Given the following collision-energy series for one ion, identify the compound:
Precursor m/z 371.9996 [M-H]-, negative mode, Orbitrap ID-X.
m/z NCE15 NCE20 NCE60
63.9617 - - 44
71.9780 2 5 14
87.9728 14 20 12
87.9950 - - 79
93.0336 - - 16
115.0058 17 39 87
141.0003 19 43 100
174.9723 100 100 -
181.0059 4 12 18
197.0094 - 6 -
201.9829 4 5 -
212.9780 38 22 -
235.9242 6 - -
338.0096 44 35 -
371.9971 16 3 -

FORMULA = C12H12ClN5O3S2
SMILES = C(=S)(NNS(=O)(=O)c1ccccc1)NC(=O)c1c(Cl)cnn1C
